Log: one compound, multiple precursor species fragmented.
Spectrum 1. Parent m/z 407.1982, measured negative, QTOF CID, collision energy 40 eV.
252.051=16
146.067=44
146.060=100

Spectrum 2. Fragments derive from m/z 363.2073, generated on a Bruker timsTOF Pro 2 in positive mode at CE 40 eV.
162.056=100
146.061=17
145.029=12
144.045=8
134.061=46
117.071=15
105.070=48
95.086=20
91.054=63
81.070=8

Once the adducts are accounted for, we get 362.2000 from 407.1982 as [M+HCOO]-, 362.2000 from 363.2073 as [M+H]+.
Which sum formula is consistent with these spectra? C23H26N2O2
Fragment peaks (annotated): from the [M+H]+ precursor, 162.056 C9H8NO2+; 134.061 C8H8NO+; 105.070 C8H9+; 95.086 C7H11+; 91.054 C7H7+
Canonical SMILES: CC1(c2ccccc2)CCC(NC(=O)C2CNC(=O)c3ccccc32)CC1
